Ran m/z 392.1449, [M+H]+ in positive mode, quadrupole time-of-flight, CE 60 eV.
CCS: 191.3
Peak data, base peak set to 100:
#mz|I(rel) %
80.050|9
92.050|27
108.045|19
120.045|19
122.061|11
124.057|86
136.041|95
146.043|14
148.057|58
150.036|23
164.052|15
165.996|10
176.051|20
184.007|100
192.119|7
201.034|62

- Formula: C19H22FN3O3S
- Inferred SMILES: Cc1[nH]c(C(=O)N2CC3(CCCC3)c3cccc(F)c32)c(C)c1S(N)(=O)=O
